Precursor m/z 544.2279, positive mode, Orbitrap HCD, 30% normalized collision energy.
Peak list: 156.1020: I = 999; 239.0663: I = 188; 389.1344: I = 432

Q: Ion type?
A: [M+H]+
Q: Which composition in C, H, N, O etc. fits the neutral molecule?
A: C28H31F6NO3
Q: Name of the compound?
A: Autotaxin modulator 1
Q: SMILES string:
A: CC(c1ccc2ccc(OC3CCC(C(F)(F)F)CC3)c(C(F)(F)F)c2c1)N1C2CCC1CC(C(=O)O)C2
